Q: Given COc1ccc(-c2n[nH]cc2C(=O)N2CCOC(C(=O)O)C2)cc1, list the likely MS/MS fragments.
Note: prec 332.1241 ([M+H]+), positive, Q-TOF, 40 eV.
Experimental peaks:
201.067[100] C11H9N2O2+ / 186.043[6] C10H6N2O2+ / 174.056[19] / 158.047[3] C9H6N2O+ / 146.061[10]
